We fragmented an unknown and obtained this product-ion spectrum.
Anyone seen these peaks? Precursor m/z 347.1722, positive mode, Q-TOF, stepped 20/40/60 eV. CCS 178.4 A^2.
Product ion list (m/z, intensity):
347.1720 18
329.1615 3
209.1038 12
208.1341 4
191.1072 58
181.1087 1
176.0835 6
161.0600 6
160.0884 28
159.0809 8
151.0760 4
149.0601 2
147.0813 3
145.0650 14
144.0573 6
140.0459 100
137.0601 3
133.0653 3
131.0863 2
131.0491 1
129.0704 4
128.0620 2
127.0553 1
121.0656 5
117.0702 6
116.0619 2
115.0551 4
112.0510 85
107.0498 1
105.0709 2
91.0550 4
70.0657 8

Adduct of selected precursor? [M+H]+. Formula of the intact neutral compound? C17H22N4O4. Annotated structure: COc1ccc(C2CCCN2C(=O)Cn2cnn(C)c2=O)cc1OC.
